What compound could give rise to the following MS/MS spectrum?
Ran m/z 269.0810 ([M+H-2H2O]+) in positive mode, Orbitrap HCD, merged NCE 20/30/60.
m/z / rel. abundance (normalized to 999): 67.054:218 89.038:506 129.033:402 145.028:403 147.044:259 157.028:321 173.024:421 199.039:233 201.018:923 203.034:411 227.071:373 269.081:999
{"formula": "C16H16O6", "smiles": "CC(C)(O)C(O)COc1c2occc2cc2ccc(=O)oc12", "name": "Heraclenol", "main_family": "Rutaceae"}
